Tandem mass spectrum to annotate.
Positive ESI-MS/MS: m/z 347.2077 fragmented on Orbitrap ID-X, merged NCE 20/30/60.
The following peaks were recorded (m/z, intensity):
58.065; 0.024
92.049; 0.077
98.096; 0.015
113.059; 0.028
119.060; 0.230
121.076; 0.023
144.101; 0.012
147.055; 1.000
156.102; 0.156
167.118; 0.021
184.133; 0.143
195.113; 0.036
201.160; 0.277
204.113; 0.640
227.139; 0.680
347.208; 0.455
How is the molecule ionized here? [M+H]+. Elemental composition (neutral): C18H26N4O3. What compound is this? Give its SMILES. COC(=O)C1CCN(CCCNC(=O)c2cc3c(ccn3C)[nH]2)CC1.
